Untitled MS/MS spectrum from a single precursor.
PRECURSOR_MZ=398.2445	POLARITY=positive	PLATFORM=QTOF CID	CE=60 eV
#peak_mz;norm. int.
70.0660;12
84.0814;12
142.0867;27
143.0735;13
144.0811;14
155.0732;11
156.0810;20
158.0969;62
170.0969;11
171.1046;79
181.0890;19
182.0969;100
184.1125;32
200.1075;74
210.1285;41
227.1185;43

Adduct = [M+H]+
Formula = C23H31N3O3
Smiles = COC(=O)N1CCCC(C(=O)N2CCC(c3c[nH]c4c(CC)cccc34)CC2)C1
